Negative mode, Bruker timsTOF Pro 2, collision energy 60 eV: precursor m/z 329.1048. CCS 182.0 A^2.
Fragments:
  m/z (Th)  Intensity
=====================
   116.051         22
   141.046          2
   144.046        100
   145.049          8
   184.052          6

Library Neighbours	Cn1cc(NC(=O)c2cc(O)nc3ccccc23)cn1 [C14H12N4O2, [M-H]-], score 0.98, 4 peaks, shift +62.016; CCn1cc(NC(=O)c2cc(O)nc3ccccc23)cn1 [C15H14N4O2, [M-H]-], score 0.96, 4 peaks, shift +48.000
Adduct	[M-H]-
Neutral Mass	330.1117
Formula	C19H14N4O2
Rdbe	15
Groups	amide; benzene ring; pyridine; pyrazole
Smiles	c1cn[nH]c1-c1cccc(NC(=O)c2cc3ccccc3c(=O)[nH]2)c1
